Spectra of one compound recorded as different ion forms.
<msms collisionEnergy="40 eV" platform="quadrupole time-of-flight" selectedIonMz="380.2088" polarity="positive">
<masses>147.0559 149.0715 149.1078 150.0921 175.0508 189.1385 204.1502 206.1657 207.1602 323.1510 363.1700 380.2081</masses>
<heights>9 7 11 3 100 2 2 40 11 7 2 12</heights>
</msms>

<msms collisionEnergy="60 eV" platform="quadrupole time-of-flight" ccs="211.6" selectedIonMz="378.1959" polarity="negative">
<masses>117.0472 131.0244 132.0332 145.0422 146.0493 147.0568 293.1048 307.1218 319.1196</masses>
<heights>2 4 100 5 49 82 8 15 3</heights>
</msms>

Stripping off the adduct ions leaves 379.2015 from 380.2088 as [M+H]+, 379.2032 from 378.1959 as [M-H]-.
Formula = C21H25N5O2
Fragments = from the [M-H]- precursor, 307.1218 C17H15N4O2-; 293.1048 C16H13N4O2-; 147.0568 C8H7N2O-; 145.0422 C8H5N2O-; 131.0244 C7H3N2O-
Smiles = Cc1cc(NC(=O)c2ccc3c(c2)[nH]c(=O)n3C)cc(N2CCN(C)CC2)c1
